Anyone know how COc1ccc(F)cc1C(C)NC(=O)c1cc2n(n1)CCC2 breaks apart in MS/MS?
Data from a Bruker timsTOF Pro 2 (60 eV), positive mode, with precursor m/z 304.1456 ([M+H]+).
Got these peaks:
77.0388	56	C6H5+
97.0452	6	C6H6F+
101.0387	9	C8H5+
102.0462	7
103.0543	77	C8H7+
109.0451	38	C7H6F+
121.0447	5	C8H6F+
123.0608	5	C8H8F+
135.0555	100	C7H7N2O+
137.0399	13	C8H6FO+
138.0478	71
153.0716	8	C9H10FO+
